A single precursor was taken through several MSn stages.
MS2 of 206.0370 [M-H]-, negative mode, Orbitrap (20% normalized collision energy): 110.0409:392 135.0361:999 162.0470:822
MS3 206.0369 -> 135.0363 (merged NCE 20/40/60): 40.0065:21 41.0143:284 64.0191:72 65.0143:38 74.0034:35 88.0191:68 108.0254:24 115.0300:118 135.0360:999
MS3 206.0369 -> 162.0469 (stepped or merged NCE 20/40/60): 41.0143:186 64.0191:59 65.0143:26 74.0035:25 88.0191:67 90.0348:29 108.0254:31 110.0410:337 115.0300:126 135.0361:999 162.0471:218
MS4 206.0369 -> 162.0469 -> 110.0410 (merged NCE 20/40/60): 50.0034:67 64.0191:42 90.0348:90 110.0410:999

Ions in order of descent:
C9H5FN3O2- -(CO2)-> C8H5FN3- -(C2N2)-> C6H5FN-
MolecularFormula: C9H6FN3O2
Candidate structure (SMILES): O=C(O)c1cnn(-c2ccc(F)cc2)n1
